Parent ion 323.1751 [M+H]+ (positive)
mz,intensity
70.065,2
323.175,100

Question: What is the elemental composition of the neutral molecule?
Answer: C20H22N2O2
Question: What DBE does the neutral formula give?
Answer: 11
Question: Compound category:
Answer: Gelsemium alkaloids
Question: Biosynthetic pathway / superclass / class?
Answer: Alkaloids / Tryptophan alkaloids / Corynanthe type
Question: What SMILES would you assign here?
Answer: C=CC12CN(C)C3C4COC(CC41)C1(C(=O)Nc4ccccc41)C32
Question: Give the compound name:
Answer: Gelsemine
Question: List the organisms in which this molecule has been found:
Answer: Gelsemium elegans, Gelsemium sempervirens
Question: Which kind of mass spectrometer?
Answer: Orbitrap ID-X
Question: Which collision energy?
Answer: 20% (normalized)
